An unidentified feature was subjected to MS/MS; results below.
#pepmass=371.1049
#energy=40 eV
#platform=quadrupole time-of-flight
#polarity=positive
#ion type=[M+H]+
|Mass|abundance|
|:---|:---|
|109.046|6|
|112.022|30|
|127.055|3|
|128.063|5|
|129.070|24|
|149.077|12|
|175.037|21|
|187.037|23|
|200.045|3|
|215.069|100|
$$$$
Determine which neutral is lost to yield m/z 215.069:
C6H8N2OS
Q: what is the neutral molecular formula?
C17H17F3N2O2S
What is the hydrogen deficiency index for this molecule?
9
Which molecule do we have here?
N-[(1S)-1-(1,3-thiazol-2-yl)ethyl]-1-[3-(trifluoromethoxy)phenyl]cyclobutane-1-carboxamide
Proposed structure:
CC(NC(=O)C1(c2cccc(OC(F)(F)F)c2)CCC1)c1nccs1
